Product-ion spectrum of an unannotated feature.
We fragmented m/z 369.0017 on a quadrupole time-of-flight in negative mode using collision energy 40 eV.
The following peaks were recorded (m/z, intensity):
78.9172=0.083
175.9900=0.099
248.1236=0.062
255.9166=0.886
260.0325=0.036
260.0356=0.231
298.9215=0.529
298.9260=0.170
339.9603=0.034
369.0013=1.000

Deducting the [M-H]- adduct from the precursor gives 369.0017 + 1.0073 = 370.0090 Da.
Allowing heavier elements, C15H16BrClN2O2 fits at +1.6 ppm (RDBE 8).
What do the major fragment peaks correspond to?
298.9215 C10H5BrClN2O2-, loss of C5H10
260.0356 C13H9ClN2O2-, loss of C2H6Br
255.9166 C9H4BrClNO-, loss of C6H11NO
175.9900 C9H3ClNO-, loss of C6H12BrNO
78.9172 Br-, loss of C15H15ClN2O2; bromide
So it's C(C)C(C)(C)NC(=O)c1c[nH]c2c(Cl)cc(Br)cc2c1=O, which fits C15H16BrClN2O2.
